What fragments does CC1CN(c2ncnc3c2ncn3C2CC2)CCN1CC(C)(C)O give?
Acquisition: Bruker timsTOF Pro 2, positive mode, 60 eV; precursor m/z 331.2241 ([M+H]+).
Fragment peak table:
159.067; 43 "C8H7N4+" / 160.063; 91 "C7H6N5+" / 162.078; 66 "C7H8N5+" / 174.080; 44 "C8H8N5+" / 186.078; 32 "C9H8N5+" / 200.094; 58 "C10H10N5+" / 202.109; 100 "C10H12N5+" / 242.141; 31 "C13H16N5+"
Collision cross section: 185.0
